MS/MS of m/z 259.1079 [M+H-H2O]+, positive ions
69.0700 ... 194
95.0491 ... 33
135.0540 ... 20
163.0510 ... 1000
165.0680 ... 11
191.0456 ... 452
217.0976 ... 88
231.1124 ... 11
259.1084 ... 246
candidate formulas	C14H16N2O4 (+0.7 ppm), C15H12N6 (-4.2 ppm), C9H16F4N2O3 (+5.4 ppm), C13H21ClO4 (-6.0 ppm), C12H21FN2S2 (-6.6 ppm); 24 CHNOPSFCl formulas within 10 ppm
formula	C14H16N2O4
smiles	C=CC(C)(O)CC(=O)Nc1ccc2c(c1)OCC(=O)N2
instrument	Bruker timsTOF Pro 2
collision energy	20 eV
ccs	161.8
